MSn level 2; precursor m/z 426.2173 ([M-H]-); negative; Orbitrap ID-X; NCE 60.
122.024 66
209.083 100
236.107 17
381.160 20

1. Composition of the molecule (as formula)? C27H29N3O2
2. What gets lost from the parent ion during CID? C2H7N (dimethylamine or ethylamine) to 381.160
3. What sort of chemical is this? Benzenoids > Benzene and substituted derivatives > Anilides
4. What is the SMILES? Cc1ccccc1C(=O)Nc1ccc(C(=O)N2CCCC(N(C)C)c3ccccc32)cc1
5. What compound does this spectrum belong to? Mozavaptan
